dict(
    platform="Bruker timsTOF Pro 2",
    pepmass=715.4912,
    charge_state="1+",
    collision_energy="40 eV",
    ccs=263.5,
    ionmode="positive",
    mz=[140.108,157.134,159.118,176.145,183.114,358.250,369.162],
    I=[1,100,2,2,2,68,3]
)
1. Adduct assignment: [2M+H]+
2. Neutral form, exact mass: 357.2416
3. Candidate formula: C21H31N3O2
4. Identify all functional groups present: lactam, urea, benzene ring
5. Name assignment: 3-[(5-oxo-1-propylpyrrolidin-3-yl)methyl]-1-({6,7,8,9-tetrahydro-5H-benzo[7]annulen-7-yl}methyl)urea
6. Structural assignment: CCCN1CC(CNC(=O)NCC2CCc3ccccc3CC2)CC1=O
